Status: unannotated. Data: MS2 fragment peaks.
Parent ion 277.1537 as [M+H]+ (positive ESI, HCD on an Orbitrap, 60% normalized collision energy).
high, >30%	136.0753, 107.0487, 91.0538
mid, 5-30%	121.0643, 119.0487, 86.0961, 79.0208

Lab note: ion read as [M+H]+, so M = 277.1537 - 1.0073 = 276.1464 Da.
Q: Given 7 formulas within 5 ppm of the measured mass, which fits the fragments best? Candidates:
C9H21N6O2P +0.2 ppm, 85%
C10H21ClN6O -0.4 ppm, 5%
C8H17FN8O2 +2.1 ppm, 85%
C13H22F2N2S -2.7 ppm, 23%
C15H20N2O3 -3.5 ppm, 93%
The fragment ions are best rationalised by C15H20N2O3 (delta -3.5 ppm, RDBE 7).
Reading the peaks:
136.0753 C8H10NO+, loss of C7H11NO2; tyrosine immonium
121.0643 C8H9O+, loss of C7H12N2O2
119.0487 C8H7O+, loss of C7H14N2O2
107.0487 C7H7O+, loss of C8H14N2O2; hydroxybenzyl
91.0538 C7H7+, loss of C8H14N2O3; benzyl/tropylium
86.0961 C5H12N+, loss of C10H9NO3; leucine/isoleucine immonium
Fragment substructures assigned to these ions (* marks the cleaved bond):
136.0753 *NC(*)Cc1ccc(O)cc1
121.0643 *C(*)Cc1ccc(O)cc1
119.0487 *C(*)Cc1ccc(O)cc1
107.0487 *Cc1ccc(O)cc1
Identity: cyclo(L-Tyr-L-Leu), C15H20N2O3, structure CC(C)CC1NC(=O)C(Cc2ccc(O)cc2)NC1=O.
